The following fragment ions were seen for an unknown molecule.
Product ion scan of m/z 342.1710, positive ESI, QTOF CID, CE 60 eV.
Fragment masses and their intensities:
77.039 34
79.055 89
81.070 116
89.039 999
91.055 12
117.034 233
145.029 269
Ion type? [M+H]+. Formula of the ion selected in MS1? C20H24NO4+. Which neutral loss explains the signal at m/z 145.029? C11H19NO2. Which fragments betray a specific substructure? 77.039 = phenyl. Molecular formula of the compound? C20H23NO4. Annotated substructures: amide, benzene ring, morpholine. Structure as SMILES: O=C(c1cc2ccccc2c(=O)o1)N1CC(C)(C)OC2(CCCC2)C1.
